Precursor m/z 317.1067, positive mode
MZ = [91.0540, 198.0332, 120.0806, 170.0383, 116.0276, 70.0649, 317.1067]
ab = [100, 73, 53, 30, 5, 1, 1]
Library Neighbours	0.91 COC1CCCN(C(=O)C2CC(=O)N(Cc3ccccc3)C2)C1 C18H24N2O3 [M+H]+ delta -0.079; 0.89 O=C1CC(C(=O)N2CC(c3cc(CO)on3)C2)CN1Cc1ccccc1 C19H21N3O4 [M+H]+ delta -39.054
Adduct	[M+H]+
Neutral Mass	316.0994
Formula	C15H16N4O2S
Smiles	Cc1nnc(NC(=O)C2CC(=O)N(Cc3ccccc3)C2)s1
Instrument	Orbitrap ID-X
Collision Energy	NCE 30
